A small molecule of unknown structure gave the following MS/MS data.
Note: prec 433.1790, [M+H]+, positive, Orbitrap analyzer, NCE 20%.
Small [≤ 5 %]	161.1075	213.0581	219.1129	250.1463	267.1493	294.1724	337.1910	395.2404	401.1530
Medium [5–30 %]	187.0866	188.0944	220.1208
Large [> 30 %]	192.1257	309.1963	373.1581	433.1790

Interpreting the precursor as [M+H]+ gives M = 433.1790 - 1.0073, i.e. 432.1717 Da.
Formula: C22H28N2O5S, -0.4 ppm, RDBE 10 (one of 92 candidates at 5 ppm).
Fragment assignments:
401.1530 C21H25N2O4S+, loss of methanol (CH4O)
373.1581 C20H25N2O3S+, loss of C2H4O2
220.1208 C12H16N2O2+, loss of C10H13O3S
213.0581 C10H13O3S+, loss of C12H16N2O2
192.1257 C11H16N2O+, loss of C11H13O4S
188.0944 C11H12N2O+, loss of C11H17O4S
187.0866 C11H11N2O+, loss of C11H18O4S
Putative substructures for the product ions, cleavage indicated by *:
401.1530 *CC(=O)N1CCCc2ccc(NS(=O)(=O)c3ccc(OCCC)c(C)c3)cc21
220.1208 *Nc1ccc2c(c1)N(C(=O)COC)CCC2
213.0581 *S(=O)(=O)c1ccc(OCCC)c(C)c1
188.0944 *CC(=O)N1CCCc2ccc(N*)cc21
Best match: C1CCc2ccc(NS(=O)(=O)c3ccc(OCCC)c(C)c3)cc2N1C(=O)COC [C22H28N2O5S]
